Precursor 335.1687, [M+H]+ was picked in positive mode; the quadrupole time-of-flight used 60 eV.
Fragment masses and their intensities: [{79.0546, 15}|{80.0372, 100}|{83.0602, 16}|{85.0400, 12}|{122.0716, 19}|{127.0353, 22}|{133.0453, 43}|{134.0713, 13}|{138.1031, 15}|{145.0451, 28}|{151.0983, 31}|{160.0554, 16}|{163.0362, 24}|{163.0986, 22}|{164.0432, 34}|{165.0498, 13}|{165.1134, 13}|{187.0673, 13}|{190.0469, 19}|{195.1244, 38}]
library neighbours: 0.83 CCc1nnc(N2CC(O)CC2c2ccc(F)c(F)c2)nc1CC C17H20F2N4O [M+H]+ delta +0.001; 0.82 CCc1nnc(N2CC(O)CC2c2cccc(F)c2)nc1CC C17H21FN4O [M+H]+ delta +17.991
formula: C17H20F2N4O
smiles: CCc1nnc(N2CC(O)CC2c2cc(F)ccc2F)nc1CC
name: 1-(5,6-diethyl-1,2,4-triazin-3-yl)-5-(2,5-difluorophenyl)pyrrolidin-3-ol
